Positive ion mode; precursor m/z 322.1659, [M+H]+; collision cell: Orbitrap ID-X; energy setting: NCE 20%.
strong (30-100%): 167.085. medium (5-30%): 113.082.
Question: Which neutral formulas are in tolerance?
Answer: C14H24FNO6 (-0.4 ppm), C10H20F5N5O (-0.6 ppm), C18H19N5O (-1.0 ppm), C17H23NO5 (+3.1 ppm); 12 CHNOPSFCl formulas within 5 ppm
Question: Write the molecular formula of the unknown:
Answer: C18H19N5O
Question: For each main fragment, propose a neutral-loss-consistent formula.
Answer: 167.085 C13H11+; 113.082 C4H9N4+
Question: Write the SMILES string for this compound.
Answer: O=C(NCCn1nccn1)NC(c1ccccc1)c1ccccc1
